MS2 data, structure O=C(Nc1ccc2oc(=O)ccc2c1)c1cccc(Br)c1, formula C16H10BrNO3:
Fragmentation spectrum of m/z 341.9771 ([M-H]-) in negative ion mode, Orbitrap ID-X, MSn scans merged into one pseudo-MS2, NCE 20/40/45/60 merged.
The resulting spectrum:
  341.9770 (1.00)
  78.9184 (0.98)
  186.0194 (0.63)
  158.0245 (0.52)
  41.9983 (0.22)
  160.0400 (0.22)
  117.0347 (0.16)
  133.0296 (0.06)
